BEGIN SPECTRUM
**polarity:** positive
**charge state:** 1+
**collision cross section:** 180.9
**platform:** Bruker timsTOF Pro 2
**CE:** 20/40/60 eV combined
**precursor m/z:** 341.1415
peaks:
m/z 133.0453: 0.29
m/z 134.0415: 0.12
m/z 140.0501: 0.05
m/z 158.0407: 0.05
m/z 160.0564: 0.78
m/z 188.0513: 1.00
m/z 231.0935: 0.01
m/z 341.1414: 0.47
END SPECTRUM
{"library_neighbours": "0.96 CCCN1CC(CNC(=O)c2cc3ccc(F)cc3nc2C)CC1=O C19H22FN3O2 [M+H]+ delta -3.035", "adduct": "[M+H]+", "formula": "C18H17FN4O2", "smiles": "Cc1nc2cc(F)ccc2cc1C(=O)NC1CC(O)C1n1cccn1"}
